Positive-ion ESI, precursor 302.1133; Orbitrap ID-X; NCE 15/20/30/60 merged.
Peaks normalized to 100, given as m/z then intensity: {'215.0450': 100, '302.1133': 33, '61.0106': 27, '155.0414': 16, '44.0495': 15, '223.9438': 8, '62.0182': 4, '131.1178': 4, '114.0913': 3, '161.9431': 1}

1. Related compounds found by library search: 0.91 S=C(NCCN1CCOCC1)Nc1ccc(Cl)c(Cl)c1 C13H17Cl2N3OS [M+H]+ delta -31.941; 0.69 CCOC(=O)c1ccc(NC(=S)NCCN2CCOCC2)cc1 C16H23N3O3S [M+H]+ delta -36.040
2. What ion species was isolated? [M+H]+
3. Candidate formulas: C13H17F2N3OS (-0.1 ppm), C10H16ClN7O2 (+2.1 ppm), C15H21ClFNS (-2.3 ppm), C16H16FN3S (+3.7 ppm), C9H21Cl2N5O2 (-4.0 ppm); 17 CHNOPSFCl formulas within 5 ppm
4. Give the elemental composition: C13H17F2N3OS
5. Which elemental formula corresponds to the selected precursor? C13H18F2N3OS+
6. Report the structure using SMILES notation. Fc1cc(F)cc(NC(=S)NCCN2CCOCC2)c1
